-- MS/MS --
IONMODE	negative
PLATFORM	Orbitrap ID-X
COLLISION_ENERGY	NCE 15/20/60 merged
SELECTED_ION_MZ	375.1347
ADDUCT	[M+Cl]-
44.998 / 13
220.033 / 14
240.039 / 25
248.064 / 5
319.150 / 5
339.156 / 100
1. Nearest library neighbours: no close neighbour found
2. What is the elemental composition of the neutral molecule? C19H23F3O2
3. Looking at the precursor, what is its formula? C19H23ClF3O2-
4. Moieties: phenol, benzene ring, trifluoromethyl, long alkyl chain
5. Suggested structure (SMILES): CCCCCCCCC=C1C=C(C(F)(F)F)c2cc(O)c(O)cc21
6. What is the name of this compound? (E/Z)-E64FC26
